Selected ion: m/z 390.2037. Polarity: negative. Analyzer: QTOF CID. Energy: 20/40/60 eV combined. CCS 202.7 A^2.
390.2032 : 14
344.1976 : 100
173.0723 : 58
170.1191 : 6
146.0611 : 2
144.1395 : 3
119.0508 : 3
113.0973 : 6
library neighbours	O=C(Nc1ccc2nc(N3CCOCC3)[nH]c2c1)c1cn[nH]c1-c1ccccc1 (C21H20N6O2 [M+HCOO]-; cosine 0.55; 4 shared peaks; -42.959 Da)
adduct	[M+HCOO]-
neutral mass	345.2052
candidate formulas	C19H27N3O3 (+0.7 ppm), C15H31F3NO2P (+3.0 ppm), C19H27F4N (-7.1 ppm); 27 CHNOPSFCl formulas within 10 ppm
formula	C19H27N3O3
fragments	344.1976 C19H26N3O3-, 173.0723 C10H9N2O-, 170.1191 C9H16NO2-, 113.0973 C7H13O-
smiles	CC(C)C(O)C(C)(C)CNC(=O)NCc1coc(-c2ccccc2)n1
